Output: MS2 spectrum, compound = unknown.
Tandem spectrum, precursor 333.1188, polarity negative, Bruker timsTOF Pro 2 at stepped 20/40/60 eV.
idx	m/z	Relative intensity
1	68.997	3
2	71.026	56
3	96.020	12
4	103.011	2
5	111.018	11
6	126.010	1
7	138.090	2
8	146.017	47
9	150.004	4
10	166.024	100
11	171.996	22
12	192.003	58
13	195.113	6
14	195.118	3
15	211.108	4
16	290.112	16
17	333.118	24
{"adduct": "[M-H]-", "formula": "C13H17F3N4O3", "smiles": "C12(CCC(NC(=O)NCc3nc(C(F)(F)F)no3)CC1)COC2", "name": "3-{2-oxaspiro[3.5]nonan-7-yl}-1-{[3-(trifluoromethyl)-1,2,4-oxadiazol-5-yl]methyl}urea"}
